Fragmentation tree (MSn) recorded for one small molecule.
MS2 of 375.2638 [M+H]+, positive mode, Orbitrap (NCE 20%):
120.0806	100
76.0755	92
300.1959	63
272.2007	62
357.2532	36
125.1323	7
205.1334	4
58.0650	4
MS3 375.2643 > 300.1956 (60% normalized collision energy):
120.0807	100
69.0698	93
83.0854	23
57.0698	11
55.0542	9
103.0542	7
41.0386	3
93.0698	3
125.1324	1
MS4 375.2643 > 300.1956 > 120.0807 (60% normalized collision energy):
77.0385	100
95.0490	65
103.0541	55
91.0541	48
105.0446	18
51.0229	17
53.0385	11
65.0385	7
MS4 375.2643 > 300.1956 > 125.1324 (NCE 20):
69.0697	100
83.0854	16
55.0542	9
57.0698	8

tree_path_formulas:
C22H35N2O3+ -(C3H9NO)-> C19H26NO2+ -(C11H16O2)-> C8H10N+
C22H35N2O3+ -(C3H9NO)-> C19H26NO2+ -(C10H9NO2)-> C9H17+
Formula	C22H34N2O3
Smiles	CC(CO)NC(=O)C(Cc1ccccc1)NC(=O)C1CCC(C(C)C)CC1
